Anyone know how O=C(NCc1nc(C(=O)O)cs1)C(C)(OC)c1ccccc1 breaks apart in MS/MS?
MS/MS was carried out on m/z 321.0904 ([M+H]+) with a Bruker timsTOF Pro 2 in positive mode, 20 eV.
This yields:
{289.0643 [1.00]  271.0544 [0.78]  103.0548 [0.73]  131.0499 [0.58]  141.9950 [0.36]  171.0238 [0.12]  141.0103 [0.09]  253.0441 [0.08]  291.0631 [0.06]  147.0675 [0.04]  272.0624 [0.03]  272.0386 [0.02]  146.0838 [0.02]}
